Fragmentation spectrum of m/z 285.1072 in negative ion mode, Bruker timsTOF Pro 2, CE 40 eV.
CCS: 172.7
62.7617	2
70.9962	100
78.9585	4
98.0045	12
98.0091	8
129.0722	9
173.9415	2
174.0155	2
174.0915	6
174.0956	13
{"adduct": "[M-H]-", "candidate_formulas": "C16H18N2OS (+1.7 ppm), C13H16F6 (-4.0 ppm), C17H19O2P (+7.7 ppm), C11H24FO3PS (-8.1 ppm), C7H17F2N6O2P (+9.1 ppm); 33 CHNOPSFCl formulas within 10 ppm", "formula": "C16H18N2OS", "precursor_ion": "C16H17N2OS-", "fragments": "174.0915 C11H12NO-, 129.0722 C10H9-", "smiles": "Cc1ncsc1CNC(=O)C1CCc2ccccc2C1", "name": "N-[(4-methyl-1,3-thiazol-5-yl)methyl]-1,2,3,4-tetrahydronaphthalene-2-carboxamide"}
